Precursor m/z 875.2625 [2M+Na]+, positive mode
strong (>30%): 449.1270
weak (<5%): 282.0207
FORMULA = C21H22N4O4S
INSTRUMENT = Bruker timsTOF Pro 2
COLLISION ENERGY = stepped 20/40/60 eV
CCS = 289.1
